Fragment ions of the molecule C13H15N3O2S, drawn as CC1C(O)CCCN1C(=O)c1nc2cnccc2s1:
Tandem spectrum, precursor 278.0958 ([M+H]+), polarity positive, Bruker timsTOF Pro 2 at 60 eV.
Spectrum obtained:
> 137.017 999 C6H5N2S+
> 99.081 189 C6H11O+
> 98.097 515 C6H12N+
> 96.081 155 C6H10N+
> 86.061 210 C4H8NO+
> 83.073 200 C5H9N+
> 82.066 240 C5H8N+
> 78.034 289 C5H4N+
